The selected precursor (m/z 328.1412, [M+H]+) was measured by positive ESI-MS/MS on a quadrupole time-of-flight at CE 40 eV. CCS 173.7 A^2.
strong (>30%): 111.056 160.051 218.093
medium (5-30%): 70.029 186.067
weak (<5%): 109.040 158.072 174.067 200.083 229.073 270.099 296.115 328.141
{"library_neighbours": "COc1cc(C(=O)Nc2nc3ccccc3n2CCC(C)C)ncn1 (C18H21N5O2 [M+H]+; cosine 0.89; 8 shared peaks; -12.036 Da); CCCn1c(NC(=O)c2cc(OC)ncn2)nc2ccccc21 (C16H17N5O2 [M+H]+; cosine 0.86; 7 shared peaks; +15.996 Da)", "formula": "C16H17N5O3", "smiles": "n1cnc(C(=O)Nc2nc3ccccc3n2CCOC)cc1OC"}
